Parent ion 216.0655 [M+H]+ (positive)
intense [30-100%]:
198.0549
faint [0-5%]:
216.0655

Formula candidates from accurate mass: C12H9NO3 (-0.1 ppm), C10H11F2NS (+0.9 ppm), C7H12F3NOS (-4.4 ppm), C6H15Cl2N3O (-4.6 ppm), C6H10N5O2P (+4.7 ppm); 7 CHNOPSFCl formulas within 5 ppm
Formula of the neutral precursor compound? C12H9NO3
Label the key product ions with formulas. 198.0549 C12H8NO2+
From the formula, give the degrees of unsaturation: 9
SMILES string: c1ccccc1Oc1cccnc1C(=O)O
Instrument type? Orbitrap ID-X
Which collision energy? 20% (normalized)
